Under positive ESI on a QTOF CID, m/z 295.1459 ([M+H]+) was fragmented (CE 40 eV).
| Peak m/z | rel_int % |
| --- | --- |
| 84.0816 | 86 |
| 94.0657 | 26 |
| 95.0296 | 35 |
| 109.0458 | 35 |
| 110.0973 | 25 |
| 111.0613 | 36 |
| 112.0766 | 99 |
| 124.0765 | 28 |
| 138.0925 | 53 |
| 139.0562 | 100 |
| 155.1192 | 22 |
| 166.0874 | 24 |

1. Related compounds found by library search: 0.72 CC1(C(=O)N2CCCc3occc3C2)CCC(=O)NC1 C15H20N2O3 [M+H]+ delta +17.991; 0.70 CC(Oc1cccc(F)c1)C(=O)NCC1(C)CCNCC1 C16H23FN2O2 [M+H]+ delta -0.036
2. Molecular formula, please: C15H19FN2O3
3. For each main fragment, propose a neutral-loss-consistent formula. 139.0562 C8H8FO+; 112.0766 C6H10NO+; 111.0613 C7H8F+; 110.0973 C7H12N+; 109.0458 C7H6F+; 95.0296 C6H4F+; 94.0657 C6H8N+; 84.0816 C5H10N+
4. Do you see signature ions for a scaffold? 109.0458 = fluorobenzyl, 84.0816 = tetrahydropyridinium (piperidine type)
5. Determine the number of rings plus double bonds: 7
6. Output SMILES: CC(Oc1ccc(F)cc1)C(=O)N1CCCC(C(N)=O)C1
